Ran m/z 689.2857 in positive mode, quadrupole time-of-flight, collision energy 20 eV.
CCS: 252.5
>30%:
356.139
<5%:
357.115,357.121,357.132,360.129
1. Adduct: [2M+Na]+
2. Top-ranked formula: C20H19N3O2
3. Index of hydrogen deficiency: 13
